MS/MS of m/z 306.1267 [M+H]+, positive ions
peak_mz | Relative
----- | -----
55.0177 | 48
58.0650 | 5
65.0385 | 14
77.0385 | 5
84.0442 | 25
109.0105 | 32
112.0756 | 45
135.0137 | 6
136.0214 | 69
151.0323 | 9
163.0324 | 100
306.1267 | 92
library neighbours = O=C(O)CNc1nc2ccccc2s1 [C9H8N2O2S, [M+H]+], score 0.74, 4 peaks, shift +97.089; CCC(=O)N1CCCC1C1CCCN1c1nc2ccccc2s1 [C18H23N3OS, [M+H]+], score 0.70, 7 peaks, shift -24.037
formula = C15H19N3O2S
fragments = 163.0324 C8H7N2S+; 136.0214 C7H6NS+; 112.0756 C6H10NO+; 84.0442 C4H6NO+; 55.0177 C3H3O+
diagnostic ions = 77.0385 = phenyl
smiles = COCCCNC(=O)C1CN(c2nc3ccccc3s2)C1
instrument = Orbitrap ID-X, MSn scans merged into one pseudo-MS2
collision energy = stepped or merged NCE 20/40/45/60
